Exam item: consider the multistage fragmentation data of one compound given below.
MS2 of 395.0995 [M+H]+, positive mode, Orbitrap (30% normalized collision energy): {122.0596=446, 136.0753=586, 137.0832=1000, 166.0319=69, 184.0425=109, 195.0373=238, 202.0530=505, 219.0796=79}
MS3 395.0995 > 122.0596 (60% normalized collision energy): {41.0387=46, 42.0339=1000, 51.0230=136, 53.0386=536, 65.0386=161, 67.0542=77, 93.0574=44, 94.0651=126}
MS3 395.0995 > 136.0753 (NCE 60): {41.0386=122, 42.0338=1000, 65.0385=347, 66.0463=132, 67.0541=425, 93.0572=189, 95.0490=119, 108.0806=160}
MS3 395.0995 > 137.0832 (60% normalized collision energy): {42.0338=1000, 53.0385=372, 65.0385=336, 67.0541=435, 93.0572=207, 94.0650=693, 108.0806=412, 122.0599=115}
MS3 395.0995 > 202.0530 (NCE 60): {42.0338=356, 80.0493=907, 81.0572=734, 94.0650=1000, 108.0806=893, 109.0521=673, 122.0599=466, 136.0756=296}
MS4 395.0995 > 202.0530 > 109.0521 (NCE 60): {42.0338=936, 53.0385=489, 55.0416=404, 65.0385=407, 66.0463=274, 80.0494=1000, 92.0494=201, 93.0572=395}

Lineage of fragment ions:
C14H18F3N4O4S+ -(C7H10F3N3O3S)-> C7H8NO+
C14H18F3N4O4S+ -(C6H8F3N3O3S)-> C8H10NO+
C14H18F3N4O4S+ -(C6H6F3N3O)-> C8H12NO3S+ -(C2H5O2S)-> C6H7NO+
Which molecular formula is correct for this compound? C14H17F3N4O4S. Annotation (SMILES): O=C(c1n[nH]c(C(F)(F)F)c1C)N1CC2(C1)C(C(=O)NC)CCS2(=O)=O.
